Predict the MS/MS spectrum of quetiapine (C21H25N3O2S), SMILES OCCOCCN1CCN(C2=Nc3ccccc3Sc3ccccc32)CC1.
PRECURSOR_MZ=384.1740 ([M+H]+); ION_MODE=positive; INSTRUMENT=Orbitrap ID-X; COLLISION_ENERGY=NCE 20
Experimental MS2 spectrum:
253.0788:100[C15H13N2S+] 384.1729:69[C21H26N3O2S+] 158.1173:10[C8H16NO2+] 279.0946:9[C17H15N2S+]
